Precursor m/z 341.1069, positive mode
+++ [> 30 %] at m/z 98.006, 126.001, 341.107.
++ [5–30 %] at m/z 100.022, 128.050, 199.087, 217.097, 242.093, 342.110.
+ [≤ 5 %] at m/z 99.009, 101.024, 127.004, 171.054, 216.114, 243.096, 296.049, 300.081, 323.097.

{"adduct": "[M+H]+", "candidate_formulas": "C17H16N4O2S (+0.7 ppm), C12H14ClFN8O (+9.7 ppm), C21H18ClFO (-10.0 ppm); 89 CHNOPSFCl formulas within 10 ppm", "formula": "C17H16N4O2S", "smiles": "CCNC(=O)c1cc(NC(=O)c2cnc(C)s2)nc2ccccc12", "name": "N-ethyl-2-(2-methyl-1,3-thiazole-5-amido)quinoline-4-carboxamide", "instrument": "Bruker timsTOF Pro 2", "collision_energy": "stepped 20/40/60 eV", "ccs": "185.0"}
